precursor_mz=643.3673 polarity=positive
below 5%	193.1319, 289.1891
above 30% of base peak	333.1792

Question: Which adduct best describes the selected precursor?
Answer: [2M+Na]+
Question: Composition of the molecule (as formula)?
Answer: C16H26N2O4
Question: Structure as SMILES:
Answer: CC(C)(C)C(=O)N1CCN(C(=O)CC2(CC(=O)O)CC2)CC1
Question: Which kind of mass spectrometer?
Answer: Bruker timsTOF Pro 2
Question: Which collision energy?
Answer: 20/40/60 eV combined
Question: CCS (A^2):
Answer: 240.0
